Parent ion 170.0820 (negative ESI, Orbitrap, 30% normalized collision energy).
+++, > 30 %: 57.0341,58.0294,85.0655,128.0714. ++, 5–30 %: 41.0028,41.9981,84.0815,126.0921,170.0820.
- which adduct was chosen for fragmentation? [M-H]-
- What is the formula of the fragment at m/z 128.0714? C6H10NO2-
- Formula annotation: C8H13NO3
- Which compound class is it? Organic acids and derivatives > Carboxylic acids and derivatives
- Structure, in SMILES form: CC(=O)NC(C)(C(=O)O)C1CC1
- Structure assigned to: 2-cyclopropyl-2-acetamidopropanoic acid
